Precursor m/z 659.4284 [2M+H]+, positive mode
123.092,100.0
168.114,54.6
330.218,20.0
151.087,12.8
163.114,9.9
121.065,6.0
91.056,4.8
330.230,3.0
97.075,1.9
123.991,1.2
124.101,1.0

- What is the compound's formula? C19H27N3O2
- Exercise: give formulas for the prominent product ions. 330.218 C19H28N3O2+; 168.114 C8H14N3O+; 151.087 C8H11N2O+; 123.092 C7H11N2+; 121.065 C8H9O+
- List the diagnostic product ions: 91.056 = benzyl/tropylium
- Annotated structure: COc1cccc(CC(C)(C)NC(=O)C(C)c2c(C)n[nH]c2C)c1
- Instrument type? Bruker timsTOF Pro 2
- Which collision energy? 60 eV
- Collision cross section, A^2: 259.1
